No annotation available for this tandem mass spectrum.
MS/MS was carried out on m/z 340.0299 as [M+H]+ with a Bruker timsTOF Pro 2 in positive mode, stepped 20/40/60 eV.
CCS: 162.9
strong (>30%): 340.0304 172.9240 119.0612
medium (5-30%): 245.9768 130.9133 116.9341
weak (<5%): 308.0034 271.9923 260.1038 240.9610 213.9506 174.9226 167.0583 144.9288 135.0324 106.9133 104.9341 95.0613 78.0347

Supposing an [M+H]+ ion, M works out to 340.0299 - 1.0073 = 339.0226 Da.
The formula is C13H14BrN3O3 (+2.3 ppm, RDBE 8).
Interpreting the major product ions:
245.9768 C8H9BrNO3+, loss of C5H6N2
172.9240 C5H2BrO2+, loss of C8H13N3O
119.0612 C7H7N2+, loss of C6H8BrNO3
116.9341 C3H2Br+, loss of C10H13N3O3
95.0613 C5H7N2+, loss of C8H8BrNO3
78.0347 C5H4N+, loss of C8H11BrN2O3
Substructures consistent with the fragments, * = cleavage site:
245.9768 *C(CN(*)C(=O)c1ccoc1Br)OC
172.9240 *C(=O)c1ccoc1Br
95.0613 *CC(*)c1ncc[nH]1
The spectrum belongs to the C13H14BrN3O3 compound COC1CC(c2ncc[nH]2)N(C(=O)c2ccoc2Br)C1.
